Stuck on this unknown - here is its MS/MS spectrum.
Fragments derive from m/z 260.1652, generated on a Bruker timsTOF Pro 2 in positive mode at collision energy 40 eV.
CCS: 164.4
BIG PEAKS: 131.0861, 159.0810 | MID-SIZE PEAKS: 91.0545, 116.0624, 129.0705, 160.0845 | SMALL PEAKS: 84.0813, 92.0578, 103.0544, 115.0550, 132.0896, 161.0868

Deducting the [M+H]+ adduct from the precursor gives 260.1652 - 1.0073 = 259.1579 Da.
Searched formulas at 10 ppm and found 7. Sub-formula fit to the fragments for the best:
C9H21N7S 0.0 ppm, 15%
C16H21NO2 +2.7 ppm, 90%
C6H19F2N7O2 +4.2 ppm, 68%
C11H22ClN5 +6.0 ppm, 1%
C9H18FN7O +8.6 ppm, 88%
C16H21NO2 is favoured by the fragmentation data (+2.7 ppm; RDBE 7).
Subformula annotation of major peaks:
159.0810 C11H11O+, loss of C5H11NO
131.0861 C10H11+, loss of C6H11NO2
129.0705 C10H9+, loss of C6H13NO2
116.0624 C9H8+, loss of C7H14NO2
91.0545 C7H7+, loss of C9H15NO2; benzyl/tropylium
Putative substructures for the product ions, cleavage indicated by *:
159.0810 *C(=O)c1ccc2c(c1)CCCC2
131.0861 *c1ccc2c(c1)CCCC2
129.0705 *c1ccc2c(c1)CCCC2
Confirmed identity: [(2S)-1-(5,6,7,8-tetrahydronaphthalene-2-carbonyl)pyrrolidin-2-yl]methanol, C16H21NO2, O=C(c1ccc2c(c1)CCCC2)N1CCCC1CO
Closely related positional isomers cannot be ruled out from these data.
